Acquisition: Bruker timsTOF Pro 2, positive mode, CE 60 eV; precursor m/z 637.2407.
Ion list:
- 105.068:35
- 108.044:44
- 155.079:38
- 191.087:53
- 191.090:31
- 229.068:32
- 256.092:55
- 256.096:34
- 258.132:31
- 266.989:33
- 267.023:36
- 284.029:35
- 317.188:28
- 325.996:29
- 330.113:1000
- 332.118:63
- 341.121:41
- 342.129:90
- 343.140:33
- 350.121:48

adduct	[2M+Na]+
formula	C11H16F3N5O2
smiles	COC1CC(c2ncn[nH]2)N(C(=O)NC(C)C(F)(F)F)C1
